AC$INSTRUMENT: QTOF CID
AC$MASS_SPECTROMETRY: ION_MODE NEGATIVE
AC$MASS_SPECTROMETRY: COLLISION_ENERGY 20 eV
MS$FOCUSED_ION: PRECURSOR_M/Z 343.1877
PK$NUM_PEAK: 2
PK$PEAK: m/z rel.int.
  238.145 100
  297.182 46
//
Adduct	[M+HCOO]-
Formula	C15H26N2O4
Precursor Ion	C16H27N2O6-
Name	2-{3-hydroxy-1-[3-(oxan-4-yl)propanoyl]piperidin-3-yl}acetamide
Smiles	NC(=O)CC1(O)CCCN(C(=O)CCC2CCOCC2)C1
